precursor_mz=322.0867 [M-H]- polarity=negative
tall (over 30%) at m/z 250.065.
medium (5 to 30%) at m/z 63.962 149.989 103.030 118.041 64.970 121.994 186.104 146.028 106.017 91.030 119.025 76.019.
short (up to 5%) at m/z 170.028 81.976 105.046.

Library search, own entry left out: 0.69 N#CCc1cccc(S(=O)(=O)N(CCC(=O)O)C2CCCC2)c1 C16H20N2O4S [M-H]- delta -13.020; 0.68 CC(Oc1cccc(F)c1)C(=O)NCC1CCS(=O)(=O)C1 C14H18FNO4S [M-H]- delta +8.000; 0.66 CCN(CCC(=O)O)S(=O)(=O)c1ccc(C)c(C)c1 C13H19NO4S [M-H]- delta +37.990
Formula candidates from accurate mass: C14H17N3O4S (0.0 ppm), C8H16F3N3O7 (-0.2 ppm), C13H19ClFNO5 (+1.2 ppm), C10H20ClF2NO6 (-2.3 ppm), C15H13N7S (-4.1 ppm); 33 CHNOPSFCl formulas within 5 ppm
What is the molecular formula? C14H17N3O4S
What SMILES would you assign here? N#Cc1cncc(S(=O)(=O)N(CCC(=O)O)C2CCCC2)c1
MS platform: Orbitrap ID-X, MSn scans merged into one pseudo-MS2
Which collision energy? NCE 15/20/40/60 merged
